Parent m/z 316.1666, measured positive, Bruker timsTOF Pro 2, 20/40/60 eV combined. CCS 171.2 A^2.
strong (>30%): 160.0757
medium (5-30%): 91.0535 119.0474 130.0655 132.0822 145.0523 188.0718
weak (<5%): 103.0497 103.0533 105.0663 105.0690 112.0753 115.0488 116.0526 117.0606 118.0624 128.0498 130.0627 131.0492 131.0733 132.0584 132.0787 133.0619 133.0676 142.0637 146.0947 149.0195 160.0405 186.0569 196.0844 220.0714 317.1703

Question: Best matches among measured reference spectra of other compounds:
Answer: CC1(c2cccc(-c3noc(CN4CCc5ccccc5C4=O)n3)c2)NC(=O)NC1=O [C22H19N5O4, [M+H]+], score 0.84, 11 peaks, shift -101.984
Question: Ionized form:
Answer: [M+H]+
Question: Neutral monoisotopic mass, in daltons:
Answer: 315.1583
Question: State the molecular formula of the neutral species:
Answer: C17H21N3O3
Question: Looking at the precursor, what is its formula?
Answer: C17H22N3O3+
Question: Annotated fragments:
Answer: 188.0718 C11H10NO2+, 160.0757 C10H10NO+, 145.0523 C9H7NO+, 132.0822 C9H10N+, 130.0655 C9H8N+
Question: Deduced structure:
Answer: CC1CN(C(=O)CN2CCc3ccccc3C2=O)CC1C(N)=O
